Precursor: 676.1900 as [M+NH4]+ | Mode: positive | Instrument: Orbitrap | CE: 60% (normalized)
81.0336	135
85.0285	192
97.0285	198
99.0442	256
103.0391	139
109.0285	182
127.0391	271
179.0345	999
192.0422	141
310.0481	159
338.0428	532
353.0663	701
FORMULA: C31H30O16
FRAGMENTS: 353.0663 C19H13O7+; 179.0345 C9H7O4+; 127.0391 C6H7O3+; 99.0442 C5H7O2+; 97.0285 C5H5O2+
SMILES: COc1cc2cc(Oc3ccc4ccc(=O)oc4c3)c(=O)oc2cc1OC1OC(COC(=O)CC(C)(O)CC(=O)O)C(O)C(O)C1O
NAME: HY-N8128
REPORTED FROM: Wikstroemia retusa, Wikstroemia canescens, Ruta corsica and others
